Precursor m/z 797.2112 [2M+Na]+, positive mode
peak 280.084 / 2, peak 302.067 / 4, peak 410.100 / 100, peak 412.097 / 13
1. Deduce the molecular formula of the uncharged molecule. C18H18ClN5O3
2. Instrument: Bruker timsTOF Pro 2
3. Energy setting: stepped 20/40/60 eV
4. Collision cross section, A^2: 270.6
